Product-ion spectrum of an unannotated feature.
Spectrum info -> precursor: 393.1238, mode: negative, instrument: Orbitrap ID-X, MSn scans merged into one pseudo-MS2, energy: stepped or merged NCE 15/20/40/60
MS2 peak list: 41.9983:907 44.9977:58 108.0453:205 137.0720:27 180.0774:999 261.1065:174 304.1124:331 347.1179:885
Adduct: [M+HCOO]-. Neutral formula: C16H20N4O3S. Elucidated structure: CC(Cc1ccsc1)NC(=O)NCc1cn(C2CC2)c(=O)[nH]c1=O.
